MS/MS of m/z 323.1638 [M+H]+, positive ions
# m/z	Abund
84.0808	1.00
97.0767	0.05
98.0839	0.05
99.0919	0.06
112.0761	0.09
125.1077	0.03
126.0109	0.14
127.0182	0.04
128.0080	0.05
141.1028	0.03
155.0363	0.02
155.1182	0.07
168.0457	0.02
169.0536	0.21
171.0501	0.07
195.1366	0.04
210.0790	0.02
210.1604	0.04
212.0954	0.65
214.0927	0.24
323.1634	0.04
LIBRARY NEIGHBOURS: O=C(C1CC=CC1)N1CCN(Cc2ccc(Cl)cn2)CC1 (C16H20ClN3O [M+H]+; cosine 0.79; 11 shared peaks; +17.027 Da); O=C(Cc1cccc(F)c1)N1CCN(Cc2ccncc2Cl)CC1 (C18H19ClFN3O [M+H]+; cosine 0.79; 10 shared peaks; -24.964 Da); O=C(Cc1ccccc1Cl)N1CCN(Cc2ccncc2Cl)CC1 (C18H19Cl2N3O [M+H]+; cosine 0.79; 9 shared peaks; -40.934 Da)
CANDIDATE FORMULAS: C11H20F2N6O3 (+0.1 ppm), C9H22F4N6S (+0.8 ppm), C16H23ClN4O (+1.5 ppm), C19H19FN4 (-8.9 ppm); 39 CHNOPSFCl formulas within 10 ppm
FORMULA: C16H23ClN4O
PRECURSOR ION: C16H24ClN4O+
SMILES: O=C1NCCCCC1N1CCN(Cc2ccc(Cl)cn2)CC1
INSTRUMENT: Bruker timsTOF Pro 2
COLLISION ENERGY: 40 eV
CCS: 176.7
